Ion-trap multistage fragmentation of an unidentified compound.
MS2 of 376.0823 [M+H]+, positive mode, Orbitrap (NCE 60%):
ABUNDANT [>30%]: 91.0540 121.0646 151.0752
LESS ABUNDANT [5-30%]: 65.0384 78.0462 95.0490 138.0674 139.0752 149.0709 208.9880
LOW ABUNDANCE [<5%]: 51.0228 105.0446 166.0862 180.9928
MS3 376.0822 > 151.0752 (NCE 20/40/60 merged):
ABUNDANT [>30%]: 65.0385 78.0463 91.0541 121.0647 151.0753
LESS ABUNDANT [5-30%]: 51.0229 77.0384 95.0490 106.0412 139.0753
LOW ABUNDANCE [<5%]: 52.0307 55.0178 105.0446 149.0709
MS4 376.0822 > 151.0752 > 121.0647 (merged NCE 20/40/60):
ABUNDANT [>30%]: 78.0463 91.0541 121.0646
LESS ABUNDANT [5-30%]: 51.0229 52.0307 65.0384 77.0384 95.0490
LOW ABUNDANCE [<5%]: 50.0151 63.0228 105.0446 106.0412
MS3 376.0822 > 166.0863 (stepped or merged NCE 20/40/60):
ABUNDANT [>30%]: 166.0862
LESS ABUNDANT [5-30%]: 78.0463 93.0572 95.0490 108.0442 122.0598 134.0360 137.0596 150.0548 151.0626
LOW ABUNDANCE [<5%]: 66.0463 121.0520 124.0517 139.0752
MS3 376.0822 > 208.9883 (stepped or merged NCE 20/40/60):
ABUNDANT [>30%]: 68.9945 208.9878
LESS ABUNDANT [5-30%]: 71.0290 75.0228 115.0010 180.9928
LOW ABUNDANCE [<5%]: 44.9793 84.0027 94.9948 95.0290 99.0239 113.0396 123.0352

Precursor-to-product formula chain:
C16H17F3NO4S+ -(C7H6F3NO2S)-> C9H11O2+ -(CH2O)-> C8H9O+
C16H17F3NO4S+ -(C7H5F3O2S)-> C9H12NO2+
C16H17F3NO4S+ -(C9H13NO2)-> C7H4F3O2S+
Q: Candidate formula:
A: C16H16F3NO4S
Q: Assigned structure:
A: COc1ccc(CN[S+]([O-])c2ccc(OC(F)(F)F)cc2)c(OC)c1
